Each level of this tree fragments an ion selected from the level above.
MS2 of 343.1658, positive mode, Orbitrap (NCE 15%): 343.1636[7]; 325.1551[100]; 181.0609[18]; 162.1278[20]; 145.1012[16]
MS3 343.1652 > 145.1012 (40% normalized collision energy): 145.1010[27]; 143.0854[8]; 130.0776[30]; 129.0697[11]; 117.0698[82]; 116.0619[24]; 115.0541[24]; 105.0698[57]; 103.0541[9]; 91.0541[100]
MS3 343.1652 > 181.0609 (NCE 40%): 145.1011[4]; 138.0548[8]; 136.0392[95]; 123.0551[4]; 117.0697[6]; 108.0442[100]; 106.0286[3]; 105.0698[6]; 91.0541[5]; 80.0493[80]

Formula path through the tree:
C19H23N2O4+ -(C8H10N2O4)-> C11H13+
C19H23N2O4+ -(C11H14O)-> C8H9N2O3+
Precursor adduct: [M+H]+
Proposed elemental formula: C19H22N2O4
SMILES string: CC(O)(CCc1ccccc1)CNC(=O)Nc1ccc2c(c1)OCO2
